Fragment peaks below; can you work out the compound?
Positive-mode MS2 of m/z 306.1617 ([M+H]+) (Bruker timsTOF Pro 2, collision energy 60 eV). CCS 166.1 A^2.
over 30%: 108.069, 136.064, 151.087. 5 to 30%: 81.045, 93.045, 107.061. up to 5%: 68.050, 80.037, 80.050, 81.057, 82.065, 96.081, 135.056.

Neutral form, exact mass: 305.1540
Give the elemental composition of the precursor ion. C16H21FN3O2+
Propose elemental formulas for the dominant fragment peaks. 108.069 C6H8N2+; 107.061 C6H7N2+; 93.045 C5H5N2+; 81.045 C4H5N2+
Composition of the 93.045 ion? C5H5N2+
Lost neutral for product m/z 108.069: C10H13FNO2
Composition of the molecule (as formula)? C16H20FN3O2
Present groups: amide, methoxy, benzene ring, pyrazole, aryl fluoride
What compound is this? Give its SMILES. COc1cc(F)ccc1N(C)C(=O)c1cc(C(C)C)n(C)n1
